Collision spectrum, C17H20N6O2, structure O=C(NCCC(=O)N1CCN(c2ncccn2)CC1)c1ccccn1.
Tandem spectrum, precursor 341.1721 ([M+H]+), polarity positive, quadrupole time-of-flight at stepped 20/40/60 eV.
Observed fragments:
78.0338 468 C5H4N+
106.0289 429 C6H4NO+
122.0716 380 C6H8N3+
123.0557 514 C6H7N2O+
135.0556 562 C7H7N2O+
165.1142 654 C8H13N4+
177.0665 999 C9H9N2O2+
341.1734 263 C17H21N6O2+
Collision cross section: 185.1
